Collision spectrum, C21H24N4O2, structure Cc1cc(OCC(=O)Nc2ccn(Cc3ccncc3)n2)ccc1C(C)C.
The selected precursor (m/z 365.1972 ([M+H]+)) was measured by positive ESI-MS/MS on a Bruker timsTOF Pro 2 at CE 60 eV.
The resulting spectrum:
over 30%: m/z 92.0505, 93.0580, 105.0710, 173.0832
5 to 30%: m/z 77.0394, 80.0503, 91.0550, 96.0563, 121.0653, 131.0610, 135.0811, 158.0715, 187.0983
up to 5%: m/z 79.0547, 108.0563, 175.0978
